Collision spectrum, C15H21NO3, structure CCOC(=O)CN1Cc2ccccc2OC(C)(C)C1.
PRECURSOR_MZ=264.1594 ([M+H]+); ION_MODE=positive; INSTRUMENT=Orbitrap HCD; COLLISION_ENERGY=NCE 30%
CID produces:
84.0805 32 C5H10N+
107.0489 20 C7H7O+
119.0490 3 C8H7O+
130.0862 7 C6H12NO2+
158.1175 100 C8H16NO2+
161.0960 3 C11H13O+
264.1603 2 C15H22NO3+
